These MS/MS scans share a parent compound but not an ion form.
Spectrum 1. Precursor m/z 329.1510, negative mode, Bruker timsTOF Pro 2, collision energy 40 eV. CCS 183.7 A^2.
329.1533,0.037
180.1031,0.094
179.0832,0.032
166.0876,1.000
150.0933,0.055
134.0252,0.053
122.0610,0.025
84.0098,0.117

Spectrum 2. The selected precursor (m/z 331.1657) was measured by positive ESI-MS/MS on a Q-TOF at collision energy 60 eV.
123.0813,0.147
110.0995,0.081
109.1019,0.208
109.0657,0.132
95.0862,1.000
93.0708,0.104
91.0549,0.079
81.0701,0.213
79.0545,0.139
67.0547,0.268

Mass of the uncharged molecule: 330.1583 from 329.1510 as [M-H]-, 330.1584 from 331.1657 as [M+H]+.
Formula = C18H22N2O4
Fragments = from the [M-H]- precursor, 180.1031 C10H14NO2-, 166.0876 C9H12NO2-, 150.0933 C9H12NO-, 134.0252 C7H4NO2-, 84.0098 C3H2NO2-
Smiles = C(C(=O)Nc1cccc(OC)c1)N1C(=O)CC2(CCCCC2)C1=O
